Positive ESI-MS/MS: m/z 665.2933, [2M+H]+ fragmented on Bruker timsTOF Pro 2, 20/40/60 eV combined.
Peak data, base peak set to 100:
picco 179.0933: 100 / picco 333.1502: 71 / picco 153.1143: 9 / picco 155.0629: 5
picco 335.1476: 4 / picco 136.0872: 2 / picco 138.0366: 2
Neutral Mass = 332.1419
Formula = C15H20N6OS
Fragments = 333.1502 C15H21N6OS+; 179.0933 C8H11N4O+; 155.0629 C7H11N2S+; 153.1143 C7H13N4+
Smiles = C(CNC(=O)NCc1csc(C2CC2)n1)c1nnc2n1CCC2
Name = 1-[(2-cyclopropyl-1,3-thiazol-4-yl)methyl]-3-(2-{5H,6H,7H-pyrrolo[2,1-c][1,2,4]triazol-3-yl}ethyl)urea
